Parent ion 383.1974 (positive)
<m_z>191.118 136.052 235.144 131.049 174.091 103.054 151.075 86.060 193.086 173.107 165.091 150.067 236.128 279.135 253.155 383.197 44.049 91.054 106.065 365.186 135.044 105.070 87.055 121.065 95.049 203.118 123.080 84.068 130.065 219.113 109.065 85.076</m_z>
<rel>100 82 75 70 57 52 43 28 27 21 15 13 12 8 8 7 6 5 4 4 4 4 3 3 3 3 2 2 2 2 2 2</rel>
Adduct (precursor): [M+H]+. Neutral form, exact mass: 382.1893. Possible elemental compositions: C22H26N2O4 (+2.3 ppm), C14H27F5N2O4 (+2.7 ppm), C12H24F6N6O (-3.8 ppm); 34 CHNOPSFCl formulas within 5 ppm. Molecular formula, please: C22H26N2O4. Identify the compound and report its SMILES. COc1cccc(CCC(=O)N2CCNC(=O)CC2c2ccccc2)c1OC. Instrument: Orbitrap ID-X. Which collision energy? stepped or merged NCE 20/30/60.
